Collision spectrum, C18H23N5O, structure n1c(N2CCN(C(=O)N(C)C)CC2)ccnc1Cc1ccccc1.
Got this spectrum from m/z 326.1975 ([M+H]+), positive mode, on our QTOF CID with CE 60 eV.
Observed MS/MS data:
72.045=100%; 91.055=81%; 141.103=41%; 169.077=47%; 185.108=34%; 198.104=32%; 212.119=55%
Collision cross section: 182.8
